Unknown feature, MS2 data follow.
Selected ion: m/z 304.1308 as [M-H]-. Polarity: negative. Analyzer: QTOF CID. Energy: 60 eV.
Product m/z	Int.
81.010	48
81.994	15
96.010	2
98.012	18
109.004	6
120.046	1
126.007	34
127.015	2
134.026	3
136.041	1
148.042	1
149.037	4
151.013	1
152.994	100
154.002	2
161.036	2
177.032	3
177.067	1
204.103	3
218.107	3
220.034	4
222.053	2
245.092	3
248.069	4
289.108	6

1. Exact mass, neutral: 305.1376
2. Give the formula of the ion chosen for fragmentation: C15H18N3O4-
3. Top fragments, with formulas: 289.108 C14H15N3O4-, 248.069 C11H10N3O4-, 245.092 C13H13N2O3-, 152.994 C5HN2O4-, 126.007 C4H2N2O3-, 109.004 C4HN2O2-, 98.012 C3H2N2O2-, 81.010 C3HN2O-
4. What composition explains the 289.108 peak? C14H15N3O4-
5. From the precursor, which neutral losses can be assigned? CH3 (a methyl radical) to 289.108
6. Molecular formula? C15H19N3O4
7. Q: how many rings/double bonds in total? 8
8. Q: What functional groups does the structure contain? amide; methoxy; pyrrolidine; pyrimidine
9. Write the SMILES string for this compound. COc1c(C(=O)N2CC3C4CCC(C4)C3C2)[nH]c(=O)[nH]c1=O
